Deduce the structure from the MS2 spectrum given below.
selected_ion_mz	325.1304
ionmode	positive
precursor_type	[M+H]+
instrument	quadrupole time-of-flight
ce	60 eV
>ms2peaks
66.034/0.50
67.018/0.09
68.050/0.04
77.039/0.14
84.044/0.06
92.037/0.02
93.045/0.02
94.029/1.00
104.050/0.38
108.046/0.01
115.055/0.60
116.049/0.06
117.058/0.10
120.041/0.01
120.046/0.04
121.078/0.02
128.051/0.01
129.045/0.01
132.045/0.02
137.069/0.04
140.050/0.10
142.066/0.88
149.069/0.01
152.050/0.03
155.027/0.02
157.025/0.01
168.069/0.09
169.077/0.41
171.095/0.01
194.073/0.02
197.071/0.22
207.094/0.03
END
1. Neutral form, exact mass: 324.1222
2. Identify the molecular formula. C17H16N4O3
3. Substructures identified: amide; imide; benzene ring; pyrimidine
4. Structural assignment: Cc1nc(-c2ccccc2)ncc1C(=O)NC1CCC(=O)NC1=O
5. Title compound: N-(2,6-dioxopiperidin-3-yl)-4-methyl-2-phenylpyrimidine-5-carboxamide
